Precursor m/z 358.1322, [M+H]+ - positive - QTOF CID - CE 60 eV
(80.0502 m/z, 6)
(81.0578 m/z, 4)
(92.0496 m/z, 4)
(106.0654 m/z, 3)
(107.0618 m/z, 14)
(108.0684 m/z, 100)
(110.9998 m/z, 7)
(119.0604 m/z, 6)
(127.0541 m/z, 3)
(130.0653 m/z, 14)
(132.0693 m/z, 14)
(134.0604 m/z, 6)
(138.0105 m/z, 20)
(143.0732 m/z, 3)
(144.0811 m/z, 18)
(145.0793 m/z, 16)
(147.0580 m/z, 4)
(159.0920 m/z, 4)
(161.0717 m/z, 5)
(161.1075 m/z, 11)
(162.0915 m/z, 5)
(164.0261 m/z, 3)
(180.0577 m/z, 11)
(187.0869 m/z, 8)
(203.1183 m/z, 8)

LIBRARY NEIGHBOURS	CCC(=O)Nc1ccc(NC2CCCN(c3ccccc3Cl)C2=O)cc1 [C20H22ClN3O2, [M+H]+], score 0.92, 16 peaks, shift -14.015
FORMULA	C19H20ClN3O2
RDBE	11
SMILES	CC(=O)Nc1ccc(NC2CCCN(c3ccccc3Cl)C2=O)cc1
